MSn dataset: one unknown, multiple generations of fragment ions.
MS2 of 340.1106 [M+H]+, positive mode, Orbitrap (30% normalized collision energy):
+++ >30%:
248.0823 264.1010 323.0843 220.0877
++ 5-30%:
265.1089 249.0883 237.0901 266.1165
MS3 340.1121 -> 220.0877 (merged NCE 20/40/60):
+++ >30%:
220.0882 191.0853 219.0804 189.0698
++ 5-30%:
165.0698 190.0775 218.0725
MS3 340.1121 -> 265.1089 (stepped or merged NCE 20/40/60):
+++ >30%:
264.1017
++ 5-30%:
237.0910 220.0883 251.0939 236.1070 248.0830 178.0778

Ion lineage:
C18H18N3O2S+ -(CH3N2S)-> C17H15NO2+
Question: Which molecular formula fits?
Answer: C18H17N3O2S
Question: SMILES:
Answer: COc1cc2c(-c3ccccc3)c(C)oc2cc1C=NNC(N)=S
